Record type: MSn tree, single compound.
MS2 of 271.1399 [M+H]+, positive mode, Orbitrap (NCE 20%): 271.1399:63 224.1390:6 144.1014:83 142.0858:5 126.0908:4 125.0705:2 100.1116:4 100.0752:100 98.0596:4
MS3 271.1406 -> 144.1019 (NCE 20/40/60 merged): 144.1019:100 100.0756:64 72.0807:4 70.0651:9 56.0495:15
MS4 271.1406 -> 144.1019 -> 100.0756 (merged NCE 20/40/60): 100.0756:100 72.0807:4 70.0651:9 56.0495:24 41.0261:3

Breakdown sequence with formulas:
C11H19N4O4+ -(C4H5N3O2)-> C7H14NO2+ -(C2H4O)-> C5H10NO+
FORMULA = C11H18N4O4
NAME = Morinidazole (R enantiomer)
SMILES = Cc1ncc([N+](=O)[O-])n1CC(O)CN1CCOCC1
